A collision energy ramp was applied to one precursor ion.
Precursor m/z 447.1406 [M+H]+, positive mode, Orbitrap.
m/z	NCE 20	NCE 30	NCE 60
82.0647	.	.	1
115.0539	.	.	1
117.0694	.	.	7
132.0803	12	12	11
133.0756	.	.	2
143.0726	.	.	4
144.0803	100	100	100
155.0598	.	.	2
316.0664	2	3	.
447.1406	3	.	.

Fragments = 144.0803 C10H10N+; 132.0803 C9H10N+
Formula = C22H26N2O4S2
Smiles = CCc1ccc(S(=O)(=O)C2CS(=O)(=O)CC2NCCc2c[nH]c3ccccc23)cc1
